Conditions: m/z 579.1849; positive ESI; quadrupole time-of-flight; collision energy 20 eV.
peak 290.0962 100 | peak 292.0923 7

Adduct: [2M+H]+
Formula: C14H15N3O2S
Precursor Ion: C28H31N6O4S2+
